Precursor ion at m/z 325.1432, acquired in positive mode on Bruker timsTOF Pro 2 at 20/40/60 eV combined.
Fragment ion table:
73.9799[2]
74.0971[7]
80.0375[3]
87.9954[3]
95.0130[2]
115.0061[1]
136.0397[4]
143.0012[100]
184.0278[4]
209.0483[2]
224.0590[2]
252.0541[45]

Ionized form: [M+H]+
Which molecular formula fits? C15H21ClN4O2
Compound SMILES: CCN(CC)C(CNC(=O)c1c(Cl)cnn1C)c1ccco1
